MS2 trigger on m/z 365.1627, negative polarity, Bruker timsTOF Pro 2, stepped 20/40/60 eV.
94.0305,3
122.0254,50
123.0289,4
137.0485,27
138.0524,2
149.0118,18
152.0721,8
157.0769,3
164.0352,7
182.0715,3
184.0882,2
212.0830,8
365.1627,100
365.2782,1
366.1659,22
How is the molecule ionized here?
[M-H]-
Composition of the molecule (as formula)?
C20H22N4O3
2D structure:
COc1ccc(OC)c(NC(=O)CNc2cc(-n3cccn3)ccc2C)c1
What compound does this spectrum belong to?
N-(2,5-dimethoxyphenyl)-2-{[2-methyl-5-(1H-pyrazol-1-yl)phenyl]amino}acetamide
